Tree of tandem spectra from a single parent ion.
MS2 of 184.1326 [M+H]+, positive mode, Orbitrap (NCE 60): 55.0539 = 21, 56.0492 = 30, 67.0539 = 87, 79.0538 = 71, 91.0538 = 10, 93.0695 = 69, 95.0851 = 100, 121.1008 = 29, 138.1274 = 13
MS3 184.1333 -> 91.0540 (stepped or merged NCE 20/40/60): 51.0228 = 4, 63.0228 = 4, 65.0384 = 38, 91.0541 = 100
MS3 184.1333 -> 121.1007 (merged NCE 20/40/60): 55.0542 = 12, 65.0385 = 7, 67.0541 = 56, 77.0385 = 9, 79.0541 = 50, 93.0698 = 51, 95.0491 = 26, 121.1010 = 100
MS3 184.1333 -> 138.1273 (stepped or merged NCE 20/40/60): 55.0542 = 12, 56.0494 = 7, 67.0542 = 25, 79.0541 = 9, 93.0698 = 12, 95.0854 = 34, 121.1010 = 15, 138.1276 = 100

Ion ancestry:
C10H18NO2+ -(C3H11NO2)-> C7H7+
C10H18NO2+ -(CH5NO2)-> C9H13+
C10H18NO2+ -(CH2O2)-> C9H16N+
1. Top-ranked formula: C10H17NO2
2. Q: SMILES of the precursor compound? O=C(O)C1CCC2CCCCC2N1
